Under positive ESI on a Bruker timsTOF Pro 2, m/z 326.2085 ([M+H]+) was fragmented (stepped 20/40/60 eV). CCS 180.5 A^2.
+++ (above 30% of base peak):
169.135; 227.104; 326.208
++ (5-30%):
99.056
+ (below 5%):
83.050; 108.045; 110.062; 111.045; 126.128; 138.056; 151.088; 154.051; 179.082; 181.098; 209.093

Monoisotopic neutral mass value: 325.2002. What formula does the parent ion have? C16H28N3O4+. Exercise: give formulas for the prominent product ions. 227.104 C10H15N2O4+, 209.093 C10H13N2O3+, 181.098 C9H13N2O2+, 169.135 C9H17N2O+, 138.056 C7H8NO2+, 99.056 C4H7N2O+. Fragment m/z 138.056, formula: C7H8NO2+. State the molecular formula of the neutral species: C16H27N3O4. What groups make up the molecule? carboxylic acid; tertiary amine; urea; pyrrolidine. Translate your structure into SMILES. CC1(C)CCN(CCNC(=O)N2CC3COCC3(C(=O)O)C2)C1.
